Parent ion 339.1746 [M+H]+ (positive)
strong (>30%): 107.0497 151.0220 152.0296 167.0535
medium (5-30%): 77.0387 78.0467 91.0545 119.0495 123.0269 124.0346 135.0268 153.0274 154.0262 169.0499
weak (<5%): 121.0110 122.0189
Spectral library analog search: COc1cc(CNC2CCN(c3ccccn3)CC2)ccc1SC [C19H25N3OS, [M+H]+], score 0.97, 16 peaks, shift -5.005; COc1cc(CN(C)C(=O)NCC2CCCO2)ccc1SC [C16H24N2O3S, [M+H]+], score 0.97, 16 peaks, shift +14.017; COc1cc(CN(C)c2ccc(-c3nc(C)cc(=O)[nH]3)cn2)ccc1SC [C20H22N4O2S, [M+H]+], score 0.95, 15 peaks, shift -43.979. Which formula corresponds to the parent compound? C17H26N2O3S. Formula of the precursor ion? C17H27N2O3S+. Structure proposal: COc1cc(CN(C)C(=O)NCCC2CCCO2)ccc1SC. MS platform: Bruker timsTOF Pro 2. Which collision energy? 60 eV. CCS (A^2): 181.5.
